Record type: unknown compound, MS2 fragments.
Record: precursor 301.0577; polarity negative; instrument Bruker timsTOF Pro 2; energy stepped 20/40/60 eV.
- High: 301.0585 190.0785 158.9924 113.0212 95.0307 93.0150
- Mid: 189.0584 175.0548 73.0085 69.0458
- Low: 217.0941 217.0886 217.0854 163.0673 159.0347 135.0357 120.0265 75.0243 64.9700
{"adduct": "[M-H]-", "formula": "C11H12F2N4O2S", "name": "N-[(4-ethyl-4H-1,2,4-triazol-3-yl)methyl]-2,6-difluorobenzene-1-sulfonamide", "smiles": "n1(CC)cnnc1CNS(=O)(=O)c1c(F)cccc1F"}
